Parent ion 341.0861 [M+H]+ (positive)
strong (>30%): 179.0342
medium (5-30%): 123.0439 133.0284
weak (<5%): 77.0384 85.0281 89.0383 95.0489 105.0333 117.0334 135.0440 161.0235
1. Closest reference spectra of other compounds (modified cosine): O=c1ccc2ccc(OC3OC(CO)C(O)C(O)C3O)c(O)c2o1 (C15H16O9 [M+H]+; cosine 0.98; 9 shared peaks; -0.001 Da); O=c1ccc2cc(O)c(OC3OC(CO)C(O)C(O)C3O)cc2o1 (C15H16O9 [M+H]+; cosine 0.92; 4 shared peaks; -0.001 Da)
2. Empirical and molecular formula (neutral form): C15H16O9
3. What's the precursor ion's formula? C15H17O9+
4. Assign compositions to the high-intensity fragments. 179.0342 C9H7O4+; 135.0440 C8H7O2+; 133.0284 C8H5O2+
5. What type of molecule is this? Coumarin glycosides
6. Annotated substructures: phenol, alcohol, glycoside, benzene ring
7. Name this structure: Daphnetin-8-glucoside
8. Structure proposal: O=c1ccc2ccc(O)c(OC3OC(CO)C(O)C(O)C3O)c2o1
9. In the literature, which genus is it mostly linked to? Daphne
10. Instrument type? Orbitrap ID-X
11. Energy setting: NCE 15/20/60 merged
